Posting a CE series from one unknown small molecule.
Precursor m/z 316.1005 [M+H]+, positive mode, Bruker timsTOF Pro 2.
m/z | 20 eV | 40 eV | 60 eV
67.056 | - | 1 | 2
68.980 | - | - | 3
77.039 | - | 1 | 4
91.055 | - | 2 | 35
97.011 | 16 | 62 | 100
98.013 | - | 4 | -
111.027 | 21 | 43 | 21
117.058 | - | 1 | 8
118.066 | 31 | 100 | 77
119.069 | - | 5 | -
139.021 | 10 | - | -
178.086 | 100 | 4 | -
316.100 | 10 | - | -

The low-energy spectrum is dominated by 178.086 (C10H12NO2+), the high-energy spectrum by 97.011 (C5H5S+).
FORMULA	C17H17NO3S
SMILES	COC(=O)C1CN(C(=O)CCc2ccsc2)c2ccccc21
